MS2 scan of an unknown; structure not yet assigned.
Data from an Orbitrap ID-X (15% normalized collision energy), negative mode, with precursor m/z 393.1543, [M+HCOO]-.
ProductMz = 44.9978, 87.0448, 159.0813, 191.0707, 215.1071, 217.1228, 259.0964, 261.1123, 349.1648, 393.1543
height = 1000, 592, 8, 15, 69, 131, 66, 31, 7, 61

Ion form [M+HCOO]-; neutral M computed as 393.1543 - 44.9982 = 348.1561.
Within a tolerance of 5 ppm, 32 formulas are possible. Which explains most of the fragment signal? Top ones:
C20H25FO2S +0.5 ppm, 100%
C12H21FN6O5 +1.0 ppm, 100%
C9H22F2N6O6 -2.3 ppm, 100%
C19H24O6 -3.4 ppm, 100%
C15H20N6O4 +4.3 ppm, 100%
Tie-break: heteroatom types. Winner C19H24O6 (-3.4 ppm, RDBE 8); runner-up C15H20N6O4 needs more element kinds.
The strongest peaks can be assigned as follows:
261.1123 C15H17O4-, loss of C5H8O4
259.0964 C15H15O4-, loss of C5H10O4
217.1228 C14H17O2-, loss of C6H8O6
215.1071 C14H15O2-, loss of C6H10O6
87.0448 C4H7O2-, loss of C16H18O6
44.9978 CHO2-, loss of C19H24O6
Fragment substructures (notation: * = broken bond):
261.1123 *C1CC(C)(O)C=CC(=O)C(C)=CC2OC(=O)C(=C)C12
259.0964 *C1CC(C)(O)C=CC(=O)C(C)=CC2OC(=O)C(=C)C12
87.0448 *OC(=O)C(C)C
The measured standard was tagitinin C (C19H24O6), SMILES C=C1C(=O)OC2C=C(C)C(=O)C=CC(C)(O)CC(OC(=O)C(C)C)C12.
Chemical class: Terpene lactones
Which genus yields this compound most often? Tithonia
